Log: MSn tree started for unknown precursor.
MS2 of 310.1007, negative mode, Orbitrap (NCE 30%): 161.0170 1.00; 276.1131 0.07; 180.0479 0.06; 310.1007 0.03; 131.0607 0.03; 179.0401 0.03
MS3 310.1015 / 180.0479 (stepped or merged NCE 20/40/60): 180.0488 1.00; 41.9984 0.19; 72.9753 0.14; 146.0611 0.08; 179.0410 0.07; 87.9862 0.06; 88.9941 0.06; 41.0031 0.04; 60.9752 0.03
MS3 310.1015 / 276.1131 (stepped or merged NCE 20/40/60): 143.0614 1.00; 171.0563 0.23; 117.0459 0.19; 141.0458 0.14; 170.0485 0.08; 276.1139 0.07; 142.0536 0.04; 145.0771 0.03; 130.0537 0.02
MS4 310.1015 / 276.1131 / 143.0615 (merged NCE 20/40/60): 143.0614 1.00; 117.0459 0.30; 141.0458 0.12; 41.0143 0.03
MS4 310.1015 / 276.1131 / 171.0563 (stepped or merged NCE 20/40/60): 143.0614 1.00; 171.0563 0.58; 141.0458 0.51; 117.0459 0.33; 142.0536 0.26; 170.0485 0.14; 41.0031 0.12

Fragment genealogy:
C17H16N3OS-, minus C8H6N2 gives C9H10NOS-
C17H16N3OS-, minus H2S gives C17H14N3O-
{"adduct": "[M-H]-", "formula": "C17H17N3OS", "smiles": "O=C(CSCc1nc2ccccc2[nH]1)NCc1ccccc1"}
